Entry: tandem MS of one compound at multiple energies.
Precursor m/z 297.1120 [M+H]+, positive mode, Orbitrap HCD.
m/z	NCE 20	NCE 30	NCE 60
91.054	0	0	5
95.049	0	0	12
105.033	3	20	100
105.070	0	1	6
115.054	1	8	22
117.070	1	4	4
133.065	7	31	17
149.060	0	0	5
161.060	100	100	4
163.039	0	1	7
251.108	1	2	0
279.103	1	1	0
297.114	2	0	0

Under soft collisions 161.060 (C10H9O2+) leads; under hard collisions 105.033 (C7H5O+) leads.
1. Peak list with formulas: 161.060 C10H9O2+, 133.065 C9H9O+, 115.054 C9H7+, 105.033 C7H5O+, 95.049 C6H7O+
2. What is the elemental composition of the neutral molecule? C18H16O4
3. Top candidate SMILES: C1COc2ccc(C(=O)CCC(=O)c3ccccc3)cc2O1
4. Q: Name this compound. Dalosirvat
